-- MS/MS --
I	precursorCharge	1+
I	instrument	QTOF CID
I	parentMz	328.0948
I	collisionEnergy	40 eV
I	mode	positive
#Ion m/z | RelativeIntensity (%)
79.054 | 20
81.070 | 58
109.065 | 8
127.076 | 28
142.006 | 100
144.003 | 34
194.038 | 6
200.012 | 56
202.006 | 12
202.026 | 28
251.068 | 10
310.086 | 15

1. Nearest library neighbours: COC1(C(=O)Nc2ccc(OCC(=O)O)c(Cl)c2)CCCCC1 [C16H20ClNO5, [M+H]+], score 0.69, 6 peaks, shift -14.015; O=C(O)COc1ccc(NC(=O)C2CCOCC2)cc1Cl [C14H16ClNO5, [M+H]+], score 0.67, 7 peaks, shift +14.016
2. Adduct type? [M+H]+
3. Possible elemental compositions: C15H18ClNO5 (+0.5 ppm), C8H15ClFN7O4 (+5.2 ppm), C10H18FN3O6S (-7.7 ppm); 68 CHNOPSFCl formulas within 10 ppm
4. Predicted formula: C15H18ClNO5
5. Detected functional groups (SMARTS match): carboxylic acid; amide; benzene ring; aryl chloride
6. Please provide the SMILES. C(Oc1ccc(NC(=O)C2CCOC(C)C2)cc1Cl)C(=O)O
